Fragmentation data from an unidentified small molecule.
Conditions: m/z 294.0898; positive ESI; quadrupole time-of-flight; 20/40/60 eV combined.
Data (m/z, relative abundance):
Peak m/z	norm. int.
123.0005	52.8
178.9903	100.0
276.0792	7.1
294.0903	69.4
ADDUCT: [M+H]+
FORMULA: C15H16ClNO3
SMILES: CC1(C)CN(C(=O)c2oc3ccccc3c2Cl)CC1O
